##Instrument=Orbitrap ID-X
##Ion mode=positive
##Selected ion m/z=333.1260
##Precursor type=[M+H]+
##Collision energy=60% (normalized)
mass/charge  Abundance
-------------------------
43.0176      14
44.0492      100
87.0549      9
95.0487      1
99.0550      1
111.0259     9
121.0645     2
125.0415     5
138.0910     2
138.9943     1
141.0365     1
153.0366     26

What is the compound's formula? C17H20N2O3S. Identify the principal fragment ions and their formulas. 153.0366 C8H9OS+; 44.0492 C2H6N+; 43.0176 C2H3O+. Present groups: ketone, urea, benzene ring, thiophene. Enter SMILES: CC(=O)c1ccc(CCNC(=O)NCCOc2ccccc2)s1. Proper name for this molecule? 1-(2-(5-acetylthiophen-2-yl)ethyl)-3-(2-phenoxyethyl)urea.
